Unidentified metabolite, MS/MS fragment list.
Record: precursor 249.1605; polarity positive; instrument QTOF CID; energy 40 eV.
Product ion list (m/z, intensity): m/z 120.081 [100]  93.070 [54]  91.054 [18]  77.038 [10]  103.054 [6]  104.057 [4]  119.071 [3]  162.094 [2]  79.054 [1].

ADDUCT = [M+H]+
NEUTRAL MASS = 248.1525
FRAGMENTS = 120.081 C8H10N+; 103.054 C8H7+; 93.070 C7H9+; 91.054 C7H7+; 77.038 C6H5+
FORMULA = C14H20N2O2
RDBE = 6
GROUPS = amide, tertiary amine, benzene ring, morpholine
SMILES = CC(=O)NCc1ccc(CN2CCOCC2)cc1
